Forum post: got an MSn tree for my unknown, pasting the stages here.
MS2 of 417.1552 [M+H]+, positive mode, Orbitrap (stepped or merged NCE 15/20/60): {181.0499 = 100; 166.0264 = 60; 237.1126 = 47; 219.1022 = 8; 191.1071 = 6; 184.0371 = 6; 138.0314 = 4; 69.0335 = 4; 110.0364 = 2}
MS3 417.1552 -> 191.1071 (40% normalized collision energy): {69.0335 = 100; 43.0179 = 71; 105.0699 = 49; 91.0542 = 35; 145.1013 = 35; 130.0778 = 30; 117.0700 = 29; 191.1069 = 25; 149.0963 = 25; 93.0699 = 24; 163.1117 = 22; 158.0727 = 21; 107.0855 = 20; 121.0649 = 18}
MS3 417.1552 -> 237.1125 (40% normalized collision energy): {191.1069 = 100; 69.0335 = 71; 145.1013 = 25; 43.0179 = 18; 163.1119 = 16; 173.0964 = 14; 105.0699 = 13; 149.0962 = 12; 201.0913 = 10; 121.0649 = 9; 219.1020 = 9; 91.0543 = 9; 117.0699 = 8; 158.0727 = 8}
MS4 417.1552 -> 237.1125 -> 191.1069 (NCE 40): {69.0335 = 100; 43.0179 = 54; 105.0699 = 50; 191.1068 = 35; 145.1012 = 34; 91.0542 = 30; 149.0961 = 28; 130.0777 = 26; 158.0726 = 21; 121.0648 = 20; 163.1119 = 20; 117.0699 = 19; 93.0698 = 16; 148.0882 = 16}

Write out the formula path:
C22H25O8+ -(C10H10O6)-> C12H15O2+
C22H25O8+ -(C9H8O4)-> C13H17O4+ -(CH2O2)-> C12H15O2+
Question: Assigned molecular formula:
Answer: C22H24O8
Question: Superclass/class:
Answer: Organoheterocyclic compounds > Azaphilones
Question: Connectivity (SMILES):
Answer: CC=CC1=CC2=C(CO1)C(=O)C(C)(O)C(OC(=O)c1c(O)cc(OC)c(O)c1C)C2
